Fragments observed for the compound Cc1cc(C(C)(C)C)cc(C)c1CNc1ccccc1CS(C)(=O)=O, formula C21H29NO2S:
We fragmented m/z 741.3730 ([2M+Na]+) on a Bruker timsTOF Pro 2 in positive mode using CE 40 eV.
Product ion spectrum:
# ≤ 5 %
118.0666 [C8H8N+]; 224.1441
# > 30 %
302.1878 [C20H25NNa+]; 382.1820 [C21H29NNaO2S+]
CCS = 260.4
